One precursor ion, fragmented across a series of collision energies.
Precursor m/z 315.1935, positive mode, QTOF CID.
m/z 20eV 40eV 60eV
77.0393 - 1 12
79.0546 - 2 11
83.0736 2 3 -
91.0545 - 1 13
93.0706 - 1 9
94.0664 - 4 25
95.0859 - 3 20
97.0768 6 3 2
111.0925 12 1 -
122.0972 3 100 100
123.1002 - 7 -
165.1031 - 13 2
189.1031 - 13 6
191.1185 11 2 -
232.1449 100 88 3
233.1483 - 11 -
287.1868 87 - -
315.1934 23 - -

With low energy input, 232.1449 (C13H18N3O+) is the prominent product ion; with high energy input, 122.0972 (C8H12N+) is.
adduct: [M+H]+
fragments: 232.1449 C13H18N3O+, 191.1185 C11H15N2O+, 189.1031 C11H13N2O+, 165.1031 C9H13N2O+, 122.0972 C8H12N+, 95.0859 C7H11+, 91.0545 C7H7+, 79.0546 C6H7+
formula: C16H22N6O
smiles: Cn1nncc1CN1CC2CCCC2(c2nnc(C3CC3)o2)C1
